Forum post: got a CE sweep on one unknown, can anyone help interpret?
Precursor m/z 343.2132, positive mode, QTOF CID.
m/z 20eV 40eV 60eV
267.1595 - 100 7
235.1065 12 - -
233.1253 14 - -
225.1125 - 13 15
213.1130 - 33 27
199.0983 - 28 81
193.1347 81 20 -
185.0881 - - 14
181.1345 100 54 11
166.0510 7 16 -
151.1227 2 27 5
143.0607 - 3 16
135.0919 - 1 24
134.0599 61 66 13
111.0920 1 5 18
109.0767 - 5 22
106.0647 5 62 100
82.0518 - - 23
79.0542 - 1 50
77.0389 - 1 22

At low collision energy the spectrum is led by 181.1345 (C10H17N2O+); at high energy, 106.0647 (C7H8N+) takes over.
- Which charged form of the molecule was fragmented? [M+H]+
- Based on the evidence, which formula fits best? C19H26N4O2
- Proposed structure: Cc1nn(C)c(C)c1C1OCCC1CNC(=O)c1cc[nH]c1C1CC1
